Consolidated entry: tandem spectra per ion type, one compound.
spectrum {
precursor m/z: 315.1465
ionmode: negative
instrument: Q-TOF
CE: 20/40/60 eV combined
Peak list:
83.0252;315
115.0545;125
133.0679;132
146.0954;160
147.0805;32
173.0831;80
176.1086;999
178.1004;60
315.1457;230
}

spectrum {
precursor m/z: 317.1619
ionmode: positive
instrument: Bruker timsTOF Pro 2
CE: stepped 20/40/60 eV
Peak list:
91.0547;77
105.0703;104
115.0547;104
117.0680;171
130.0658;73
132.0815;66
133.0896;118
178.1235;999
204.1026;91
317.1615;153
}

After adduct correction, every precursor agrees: 316.1538 from 315.1465 as [M-H]-, 316.1546 from 317.1619 as [M+H]+.
What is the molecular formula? C16H20N4O3. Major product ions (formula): from the [M+H]+ precursor, 204.1026 C12H14NO2+, 178.1235 C11H16NO+, 133.0896 C9H11N+, 115.0547 C9H7+, 105.0703 C8H9+. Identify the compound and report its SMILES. Cc1ccccc1C1CN(C(=O)NCc2nonc2C)CCO1.
